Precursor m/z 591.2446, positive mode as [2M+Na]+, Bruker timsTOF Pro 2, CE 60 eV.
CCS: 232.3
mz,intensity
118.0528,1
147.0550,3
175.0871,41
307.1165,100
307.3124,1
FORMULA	C15H16N4O2
RDBE	10
SMILES	CCn1c(=O)n(Cc2noc(C3CC3)n2)c2ccccc21
